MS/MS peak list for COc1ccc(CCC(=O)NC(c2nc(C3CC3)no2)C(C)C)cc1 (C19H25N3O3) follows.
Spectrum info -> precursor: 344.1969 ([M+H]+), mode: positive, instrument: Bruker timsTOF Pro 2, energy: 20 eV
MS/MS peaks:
344.1976 ; intensité 252
234.1493 ; intensité 39
182.1297 ; intensité 881
165.1030 ; intensité 171
163.0754 ; intensité 37
135.0812 ; intensité 22
121.0653 ; intensité 999
111.0549 ; intensité 26
72.0810 ; intensité 609
CCS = 179.0
